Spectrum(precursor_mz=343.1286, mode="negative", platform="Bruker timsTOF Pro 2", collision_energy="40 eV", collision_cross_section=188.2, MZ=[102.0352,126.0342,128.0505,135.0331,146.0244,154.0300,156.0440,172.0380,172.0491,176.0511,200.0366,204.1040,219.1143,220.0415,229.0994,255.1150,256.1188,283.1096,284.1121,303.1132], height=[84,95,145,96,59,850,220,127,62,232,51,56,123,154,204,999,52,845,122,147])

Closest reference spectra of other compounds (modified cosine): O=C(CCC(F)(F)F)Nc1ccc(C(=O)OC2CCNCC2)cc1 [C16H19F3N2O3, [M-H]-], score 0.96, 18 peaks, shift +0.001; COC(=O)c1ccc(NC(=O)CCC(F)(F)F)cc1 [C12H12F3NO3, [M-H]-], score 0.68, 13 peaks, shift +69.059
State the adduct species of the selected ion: [M+HCOO]-
Which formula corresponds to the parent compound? C17H18N2O3
Major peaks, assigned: 283.1096 C16H15N2O3-, 255.1150 C15H15N2O2-, 204.1040 C12H14NO2-, 128.0505 C9H6N-
What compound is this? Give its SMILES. COC(=O)C(C)(CNC(=O)c1ccncc1)c1ccccc1
Name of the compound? methyl 2-methyl-2-phenyl-3-[(pyridin-4-yl)formamido]propanoate
